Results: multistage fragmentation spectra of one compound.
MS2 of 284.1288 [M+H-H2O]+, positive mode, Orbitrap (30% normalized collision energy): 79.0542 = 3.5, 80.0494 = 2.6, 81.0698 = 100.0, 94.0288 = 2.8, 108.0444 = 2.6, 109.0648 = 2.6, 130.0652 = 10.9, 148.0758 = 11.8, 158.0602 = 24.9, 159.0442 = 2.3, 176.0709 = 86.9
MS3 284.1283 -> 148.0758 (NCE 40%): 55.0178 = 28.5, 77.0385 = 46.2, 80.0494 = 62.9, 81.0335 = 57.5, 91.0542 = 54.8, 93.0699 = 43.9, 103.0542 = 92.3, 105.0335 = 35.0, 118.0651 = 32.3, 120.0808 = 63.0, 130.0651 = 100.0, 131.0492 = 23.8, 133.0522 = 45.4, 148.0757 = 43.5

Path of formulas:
C17H18NO3+ -(C8H8O2)-> C9H10NO+
1. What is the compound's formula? C17H19NO4
2. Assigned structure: O=C(NCC(O)c1ccc(-c2ccco2)o1)C1CC=CCC1
